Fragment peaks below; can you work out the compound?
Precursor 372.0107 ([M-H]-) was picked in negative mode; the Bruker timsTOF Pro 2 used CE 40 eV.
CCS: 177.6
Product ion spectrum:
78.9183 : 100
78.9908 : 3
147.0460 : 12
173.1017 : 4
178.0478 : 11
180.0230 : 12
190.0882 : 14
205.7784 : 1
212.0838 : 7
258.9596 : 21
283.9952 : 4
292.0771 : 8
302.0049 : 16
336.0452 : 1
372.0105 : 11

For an [M-H]- ion, the uncharged species has mass 372.0107 + 1.0073 = 373.0180 Da.
Elemental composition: C14H16BrNO6, +5.0 ppm, RDBE 7.
Main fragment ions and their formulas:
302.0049 C11H13BrNO4-, loss of C3H2O2
283.9952 C11H11BrNO3-, loss of C3H4O3
190.0882 C11H12NO2-, loss of C3H3BrO4
147.0460 C9H7O2-, loss of C5H8BrNO4
78.9183 Br-, loss of C14H15NO6; bromide
Explained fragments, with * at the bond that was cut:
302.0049 *OCCN(*)C(=O)c1cc(OC)c(Br)c(OC)c1
The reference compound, COc1cc(C(=O)N2CCOC(C(=O)O)C2)cc(OC)c1Br, has the formula C14H16BrNO6.
